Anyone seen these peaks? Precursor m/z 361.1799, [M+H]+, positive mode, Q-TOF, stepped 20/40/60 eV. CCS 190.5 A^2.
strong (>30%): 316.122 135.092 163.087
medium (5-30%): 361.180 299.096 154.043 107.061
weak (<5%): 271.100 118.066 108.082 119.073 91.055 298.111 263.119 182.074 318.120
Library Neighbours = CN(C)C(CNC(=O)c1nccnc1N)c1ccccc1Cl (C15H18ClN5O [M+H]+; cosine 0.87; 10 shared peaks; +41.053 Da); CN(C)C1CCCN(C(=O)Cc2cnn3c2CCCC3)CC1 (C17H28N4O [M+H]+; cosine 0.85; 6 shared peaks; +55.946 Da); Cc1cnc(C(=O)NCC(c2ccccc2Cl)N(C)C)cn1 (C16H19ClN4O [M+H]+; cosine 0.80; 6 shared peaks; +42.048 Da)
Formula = C19H25ClN4O
Groups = amide; tertiary amine; benzene ring; pyrazole; aryl chloride
Smiles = CN(C)C(CNC(=O)Cc1n[nH]c2c1CCCC2)c1ccccc1Cl
